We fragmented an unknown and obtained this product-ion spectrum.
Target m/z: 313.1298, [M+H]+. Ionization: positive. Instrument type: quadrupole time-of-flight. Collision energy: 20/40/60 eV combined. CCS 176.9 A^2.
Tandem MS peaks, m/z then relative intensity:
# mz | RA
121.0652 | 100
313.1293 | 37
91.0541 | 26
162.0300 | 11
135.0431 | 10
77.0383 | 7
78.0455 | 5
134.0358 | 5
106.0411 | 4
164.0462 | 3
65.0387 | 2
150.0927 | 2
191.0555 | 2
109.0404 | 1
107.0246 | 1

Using [M+H]+, the arithmetic 313.1298 - 1.0073 gives 312.1225 Da for M.
Taking C16H16N4O3 from the 41 candidates at 10 ppm (+0.9 ppm error, RDBE 11).
Peak-by-peak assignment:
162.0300 C7H4N3O2+, loss of C9H13NO
134.0358 C6H4N3O+, loss of C10H13NO2
121.0652 C8H9O+, loss of C8H8N4O2
106.0411 C5H4N3+, loss of C11H13NO3
91.0541 C7H7+, loss of C9H10N4O3; benzyl/tropylium
78.0455 C6H6+, loss of C10H11N4O3
77.0383 C6H5+, loss of C10H12N4O3; phenyl
Product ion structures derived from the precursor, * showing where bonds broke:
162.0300 *C(=O)c1cnc2[nH]c(=O)[nH]c2c1
134.0358 *c1cnc2[nH]c(=O)[nH]c2c1
121.0652 *Cc1cccc(OC)c1
91.0541 *Cc1cccc(*)c1
Spectrum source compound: COc1cccc(CN(C)C(=O)c2cnc3[nH]c(=O)[nH]c3c2)c1, C16H16N4O3.
